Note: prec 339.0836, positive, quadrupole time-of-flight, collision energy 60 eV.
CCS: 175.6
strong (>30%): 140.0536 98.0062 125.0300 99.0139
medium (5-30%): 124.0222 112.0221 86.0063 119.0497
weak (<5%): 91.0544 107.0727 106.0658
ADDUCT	[M+H]+
NEUTRAL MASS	338.0759
FRAGMENTS	140.0536 C7H10NS+; 125.0300 C6H7NS+; 124.0222 C6H6NS+; 112.0221 C5H6NS+; 86.0063 C3H4NS+
FORMULA	C15H18N2O3S2
GROUPS	sulfonamide, benzene ring, thiazole
SMILES	CCC(C)(NS(=O)(=O)c1ccc2c(c1)CCO2)c1nccs1
NAME	N-[2-(1,3-thiazol-2-yl)butan-2-yl]-2,3-dihydro-1-benzofuran-5-sulfonamide
